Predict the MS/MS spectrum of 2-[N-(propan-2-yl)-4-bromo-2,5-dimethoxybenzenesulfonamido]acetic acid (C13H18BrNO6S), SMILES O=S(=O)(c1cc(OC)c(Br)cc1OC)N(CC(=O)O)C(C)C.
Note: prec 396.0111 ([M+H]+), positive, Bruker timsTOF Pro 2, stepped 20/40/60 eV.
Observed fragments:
+++ (above 30% of base peak): 78.0469, 108.0572 [C7H8O+], 136.0521 [C8H8O2+], 154.9495 [C6H4Br+], 169.9364 [C6H3BrO+], 184.9600 [C7H6BrO+], 214.9706 [C8H8BrO2+], 278.9329 [C8H8BrO4S+]
